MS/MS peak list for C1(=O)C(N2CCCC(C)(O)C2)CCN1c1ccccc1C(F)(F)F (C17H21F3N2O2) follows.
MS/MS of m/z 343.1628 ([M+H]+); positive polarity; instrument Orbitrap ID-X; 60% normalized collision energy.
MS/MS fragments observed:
# Tall (> 30 %)
82.065 [C5H8N+], 97.088 [C6H11N+]
# Medium (5–30 %)
96.080 [C6H10N+], 154.046 [C8H6F2N+], 209.064
